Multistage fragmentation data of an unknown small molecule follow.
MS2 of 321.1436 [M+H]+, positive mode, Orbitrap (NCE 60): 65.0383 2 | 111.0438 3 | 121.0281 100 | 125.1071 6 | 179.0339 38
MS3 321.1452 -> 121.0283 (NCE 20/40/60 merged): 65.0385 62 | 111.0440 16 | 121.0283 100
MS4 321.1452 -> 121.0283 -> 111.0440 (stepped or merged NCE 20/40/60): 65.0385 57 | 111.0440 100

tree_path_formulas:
C16H21N2O5+ -(C9H16N2O3)-> C7H5O2+
Formula: C16H20N2O5
Smiles: NC(=O)C1CCCC(NC(=O)c2ccc(OCC(=O)O)cc2)C1
